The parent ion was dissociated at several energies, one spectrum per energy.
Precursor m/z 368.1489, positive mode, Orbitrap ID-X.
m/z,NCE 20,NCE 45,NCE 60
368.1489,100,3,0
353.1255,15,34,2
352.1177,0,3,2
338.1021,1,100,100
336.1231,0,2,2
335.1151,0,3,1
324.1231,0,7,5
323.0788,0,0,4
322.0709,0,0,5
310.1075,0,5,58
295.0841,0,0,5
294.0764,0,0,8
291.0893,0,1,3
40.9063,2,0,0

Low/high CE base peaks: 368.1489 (C21H22NO5+) / 338.1021 (C19H16NO5+).
Q: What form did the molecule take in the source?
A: [M+H]+
Q: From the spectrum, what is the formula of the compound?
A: C21H21NO5
Q: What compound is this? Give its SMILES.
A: COc1cc2c(cc1OC)-c1cc3ccc(OC)c(OC)c3c(=O)n1CC2
Q: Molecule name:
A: Oxypalmatine
Q: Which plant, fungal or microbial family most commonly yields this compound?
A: Menispermaceae
